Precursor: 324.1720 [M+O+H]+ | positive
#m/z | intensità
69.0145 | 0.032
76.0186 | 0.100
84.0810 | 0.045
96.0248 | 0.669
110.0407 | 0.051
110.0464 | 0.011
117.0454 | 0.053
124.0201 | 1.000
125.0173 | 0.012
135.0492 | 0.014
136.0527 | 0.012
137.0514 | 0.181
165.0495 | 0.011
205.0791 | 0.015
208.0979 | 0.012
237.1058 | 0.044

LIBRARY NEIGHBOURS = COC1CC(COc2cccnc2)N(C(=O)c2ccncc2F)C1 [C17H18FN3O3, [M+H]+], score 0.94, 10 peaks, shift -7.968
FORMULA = C16H22FN3O2
SMILES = COC1CC(CN2CCCC2)N(C(=O)c2ccncc2F)C1
INSTRUMENT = Bruker timsTOF Pro 2
COLLISION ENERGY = 60 eV
CCS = 171.7
